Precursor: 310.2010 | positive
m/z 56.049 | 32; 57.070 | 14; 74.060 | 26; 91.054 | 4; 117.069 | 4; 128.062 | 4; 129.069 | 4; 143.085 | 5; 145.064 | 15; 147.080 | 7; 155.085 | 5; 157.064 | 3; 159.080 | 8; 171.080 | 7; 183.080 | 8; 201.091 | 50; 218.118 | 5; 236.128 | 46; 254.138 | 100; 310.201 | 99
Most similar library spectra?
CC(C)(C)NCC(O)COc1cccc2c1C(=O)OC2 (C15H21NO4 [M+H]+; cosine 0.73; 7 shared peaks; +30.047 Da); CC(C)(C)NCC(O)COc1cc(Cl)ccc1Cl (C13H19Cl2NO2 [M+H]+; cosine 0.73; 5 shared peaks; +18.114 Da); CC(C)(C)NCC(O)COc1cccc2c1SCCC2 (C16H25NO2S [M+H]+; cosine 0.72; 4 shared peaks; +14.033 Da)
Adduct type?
[M+H]+
If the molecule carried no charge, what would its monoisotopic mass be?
309.1940
Formula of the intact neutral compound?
C17H27NO4
Write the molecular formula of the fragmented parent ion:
C17H28NO4+
Any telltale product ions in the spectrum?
57.070 = butyl cation
What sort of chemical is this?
Tetralins
Structure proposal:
C1(O)Cc2c(cccc2OCC(O)CNC(C)(C)C)CC1O
So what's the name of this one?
nadolol
Instrument:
Orbitrap ID-X
Energy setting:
NCE 20/30/60 merged
